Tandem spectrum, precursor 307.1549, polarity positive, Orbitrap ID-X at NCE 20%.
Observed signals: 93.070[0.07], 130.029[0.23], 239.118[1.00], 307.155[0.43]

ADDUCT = [M+H]+
FORMULA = C18H18N4O
FRAGMENTS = 239.118 C15H15N2O+, 130.029 C8H4NO+, 93.070 C7H9+
SMILES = C1C2CCC(CC1n1cccn1)N2C(=O)c1cccc(C#N)c1
